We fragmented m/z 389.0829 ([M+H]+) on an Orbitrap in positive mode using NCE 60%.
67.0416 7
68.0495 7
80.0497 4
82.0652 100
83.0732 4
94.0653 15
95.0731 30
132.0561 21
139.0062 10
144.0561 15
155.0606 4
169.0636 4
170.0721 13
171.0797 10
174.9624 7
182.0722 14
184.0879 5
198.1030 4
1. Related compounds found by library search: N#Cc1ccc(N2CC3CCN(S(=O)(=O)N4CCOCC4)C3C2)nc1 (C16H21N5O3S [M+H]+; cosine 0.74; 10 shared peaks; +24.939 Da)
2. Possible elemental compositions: C10H21ClN6O4S2 (+0.5 ppm), C18H17ClN4O2S (-1.2 ppm), C13H20ClF3N4S2 (-3.5 ppm), C10H16Cl2F2N8O2 (+3.8 ppm); 97 CHNOPSFCl formulas within 5 ppm
3. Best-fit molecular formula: C18H17ClN4O2S
4. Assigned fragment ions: 144.0561 C8H6N3+; 132.0561 C7H6N3+; 95.0731 C6H9N+; 94.0653 C6H8N+; 82.0652 C5H8N+
5. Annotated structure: N#Cc1ccc(N2CC3CCN(S(=O)(=O)c4ccccc4Cl)C3C2)nc1
